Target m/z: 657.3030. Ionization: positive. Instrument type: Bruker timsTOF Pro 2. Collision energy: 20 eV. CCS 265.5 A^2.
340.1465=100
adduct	[2M+Na]+
formula	C17H23N3OS
